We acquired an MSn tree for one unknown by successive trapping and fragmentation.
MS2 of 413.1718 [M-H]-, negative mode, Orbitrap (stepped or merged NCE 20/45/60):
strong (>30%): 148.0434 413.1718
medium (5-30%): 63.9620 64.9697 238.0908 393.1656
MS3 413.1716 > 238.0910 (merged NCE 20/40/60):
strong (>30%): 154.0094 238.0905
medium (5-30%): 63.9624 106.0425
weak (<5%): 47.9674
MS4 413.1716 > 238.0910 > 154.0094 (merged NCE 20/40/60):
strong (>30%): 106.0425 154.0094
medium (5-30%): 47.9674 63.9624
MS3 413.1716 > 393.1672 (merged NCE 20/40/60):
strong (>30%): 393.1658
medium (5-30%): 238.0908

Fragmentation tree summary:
C20H27F2N2O3S- -(C8H11F2NO)-> C12H16NO2S- -(C5H10N)-> C7H6O2S-
C20H27F2N2O3S- -(FH)-> C20H26FN2O3S-
- From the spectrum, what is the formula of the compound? C20H28F2N2O3S
- In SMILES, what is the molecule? Cc1ccc(S(=O)(=O)N2CCCCC2)cc1C(=O)NCC1CCC(F)(F)CC1
